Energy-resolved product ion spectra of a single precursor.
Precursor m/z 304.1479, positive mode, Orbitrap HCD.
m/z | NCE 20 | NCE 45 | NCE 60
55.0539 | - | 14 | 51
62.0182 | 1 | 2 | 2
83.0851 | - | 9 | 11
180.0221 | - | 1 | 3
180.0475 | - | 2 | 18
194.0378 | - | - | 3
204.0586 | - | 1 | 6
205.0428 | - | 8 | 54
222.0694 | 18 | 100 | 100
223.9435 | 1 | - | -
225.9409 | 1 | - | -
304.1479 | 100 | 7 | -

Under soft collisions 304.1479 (C16H22N3OS+) leads; under hard collisions 222.0694 (C10H12N3OS+) leads.
Q: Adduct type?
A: [M+H]+
Q: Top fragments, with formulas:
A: 222.0694 C10H12N3OS+, 205.0428 C10H9N2OS+, 83.0851 C6H11+, 55.0539 C4H7+
Q: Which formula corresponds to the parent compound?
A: C16H21N3OS
Q: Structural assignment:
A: O=c1[nH]c(NC2CCCCC2)nc2sc3c(c12)CCCC3
